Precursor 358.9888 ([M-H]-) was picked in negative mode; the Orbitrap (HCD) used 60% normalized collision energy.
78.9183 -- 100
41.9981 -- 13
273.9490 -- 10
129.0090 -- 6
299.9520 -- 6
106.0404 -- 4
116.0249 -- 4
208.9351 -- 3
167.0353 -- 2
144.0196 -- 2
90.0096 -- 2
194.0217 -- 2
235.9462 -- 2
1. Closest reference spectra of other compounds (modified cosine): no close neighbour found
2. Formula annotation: C13H9BrN6O2
3. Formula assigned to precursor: C13H8BrN6O2-
4. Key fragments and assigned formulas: 129.0090 C7HN2O-; 78.9183 Br-; 41.9981 CNO-
5. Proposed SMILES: Cn1cc(-c2noc(-c3cc(Br)cc4[nH]c(=O)[nH]c34)n2)cn1
6. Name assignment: 6-bromo-4-[3-(1-methyl-1H-pyrazol-4-yl)-1,2,4-oxadiazol-5-yl]-2,3-dihydro-1H-1,3-benzodiazol-2-one
